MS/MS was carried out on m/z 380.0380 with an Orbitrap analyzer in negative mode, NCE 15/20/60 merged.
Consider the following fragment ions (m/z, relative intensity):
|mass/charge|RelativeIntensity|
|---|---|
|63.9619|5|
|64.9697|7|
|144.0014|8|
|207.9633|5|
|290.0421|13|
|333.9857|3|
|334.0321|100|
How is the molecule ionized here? [M+HCOO]-
Neutral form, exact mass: 335.0394
Ion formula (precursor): C14H16ClFNO6S-
Annotated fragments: 334.0321 C13H14ClFNO4S-; 290.0421 C12H14ClFNO2S-; 64.9697 HO2S-
Which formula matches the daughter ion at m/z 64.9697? HO2S-
Characteristic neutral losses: CH2O2 (formic acid from the adduct) to 334.0321
Determine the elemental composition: C13H15ClFNO4S
Calculate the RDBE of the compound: 6
Groups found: carboxylic acid, sulfonamide, benzene ring, pyrrolidine, aryl fluoride, aryl chloride
What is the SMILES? O=C(O)CCC1CCCN1S(=O)(=O)c1cc(F)ccc1Cl
